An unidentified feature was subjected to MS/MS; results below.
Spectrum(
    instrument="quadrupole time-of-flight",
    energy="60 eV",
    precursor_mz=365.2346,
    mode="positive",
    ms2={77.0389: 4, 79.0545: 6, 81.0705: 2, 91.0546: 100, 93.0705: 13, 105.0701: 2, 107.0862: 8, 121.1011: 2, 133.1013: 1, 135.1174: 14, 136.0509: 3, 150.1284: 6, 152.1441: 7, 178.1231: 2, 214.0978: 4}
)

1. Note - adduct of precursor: [M+H]+
2. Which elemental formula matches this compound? C22H28N4O
3. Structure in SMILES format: C12CC3CC(CC(C3)CN1C(=O)Nc1cc(C)nn1Cc1ccccc1)C2
